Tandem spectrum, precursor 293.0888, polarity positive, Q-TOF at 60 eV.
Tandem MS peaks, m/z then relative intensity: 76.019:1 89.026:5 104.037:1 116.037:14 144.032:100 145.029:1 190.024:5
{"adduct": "[M+H]+", "formula": "C12H12N4O5", "fragments": "190.024 C8H4N3O3+, 144.032 C8H4N2O+, 116.037 C7H4N2+", "smiles": "CC(CC(=O)O)NC(=O)c1n[nH]c2ccc([N+](=O)[O-])cc12"}
